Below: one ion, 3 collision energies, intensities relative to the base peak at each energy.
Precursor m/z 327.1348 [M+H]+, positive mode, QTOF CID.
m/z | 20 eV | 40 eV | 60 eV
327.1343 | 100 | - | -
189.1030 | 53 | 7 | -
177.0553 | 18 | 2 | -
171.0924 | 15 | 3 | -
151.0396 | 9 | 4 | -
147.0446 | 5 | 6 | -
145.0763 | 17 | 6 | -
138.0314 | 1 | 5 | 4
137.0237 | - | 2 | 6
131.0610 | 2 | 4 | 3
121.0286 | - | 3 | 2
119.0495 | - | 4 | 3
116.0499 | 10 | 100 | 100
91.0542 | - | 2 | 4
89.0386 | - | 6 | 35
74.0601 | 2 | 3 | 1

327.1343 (C18H19N2O4+) is most intense at low collision energy but is overtaken by 116.0499 (C8H6N+) at high collision energy.
{"fragments": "189.1030 C11H13N2O+, 177.0553 C10H9O3+, 171.0924 C11H11N2+, 145.0763 C9H9N2+, 116.0499 C8H6N+, 89.0386 C7H5+", "formula": "C18H18N2O4", "smiles": "N#Cc1cccc(CNCC(O)COc2ccc3c(c2)OCO3)c1"}
